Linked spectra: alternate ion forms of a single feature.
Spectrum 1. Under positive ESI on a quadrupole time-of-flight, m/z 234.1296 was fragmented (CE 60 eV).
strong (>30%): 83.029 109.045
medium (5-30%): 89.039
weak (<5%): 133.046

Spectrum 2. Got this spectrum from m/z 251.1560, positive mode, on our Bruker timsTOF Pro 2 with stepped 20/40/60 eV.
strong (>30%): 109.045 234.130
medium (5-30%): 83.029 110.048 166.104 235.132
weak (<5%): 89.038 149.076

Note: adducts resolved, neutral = 250.1489 from 234.1296 as [M+H-NH3]+, 250.1487 from 251.1560 as [M+H]+.
Empirical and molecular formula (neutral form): C14H19FN2O. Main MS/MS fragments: from the [M+H]+ precursor, 234.130 C14H17FNO+; 166.104 C10H13FN+; 149.076 C10H10F+; 109.045 C7H6F+. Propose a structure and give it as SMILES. NCCCC(=O)N(Cc1cccc(F)c1)C1CC1.
